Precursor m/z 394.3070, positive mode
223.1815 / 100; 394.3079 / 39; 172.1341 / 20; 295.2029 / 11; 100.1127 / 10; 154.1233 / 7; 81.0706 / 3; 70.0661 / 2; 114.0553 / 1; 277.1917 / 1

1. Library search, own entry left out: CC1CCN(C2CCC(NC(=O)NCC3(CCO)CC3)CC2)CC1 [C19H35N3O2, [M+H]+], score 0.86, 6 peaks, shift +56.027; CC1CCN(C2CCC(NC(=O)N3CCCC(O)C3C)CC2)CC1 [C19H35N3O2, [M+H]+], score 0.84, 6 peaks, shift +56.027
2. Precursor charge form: [M+H]+
3. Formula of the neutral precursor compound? C22H39N3O3
4. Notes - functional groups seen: alcohol; tertiary amine; urea; piperidine; pyrrolidine
5. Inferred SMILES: CC1CCN(C2CCC(NC(=O)N3CCCC3C3COCCC3O)CC2)CC1
6. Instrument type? Bruker timsTOF Pro 2
7. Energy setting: stepped 20/40/60 eV
8. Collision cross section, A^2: 196.0
